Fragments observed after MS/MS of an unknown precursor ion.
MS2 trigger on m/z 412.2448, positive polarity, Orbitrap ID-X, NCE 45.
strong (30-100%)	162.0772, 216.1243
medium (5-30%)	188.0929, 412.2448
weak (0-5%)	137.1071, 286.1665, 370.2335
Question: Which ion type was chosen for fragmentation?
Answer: [M+H]+
Question: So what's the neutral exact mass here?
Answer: 411.2383
Question: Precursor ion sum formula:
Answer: C21H30N7O2+
Question: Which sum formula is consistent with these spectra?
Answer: C21H29N7O2
Question: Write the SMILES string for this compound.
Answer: CC(=O)N1CCN(CC#CCOC2CCN(c3ncnc4c3ncn4C)CC2)CC1
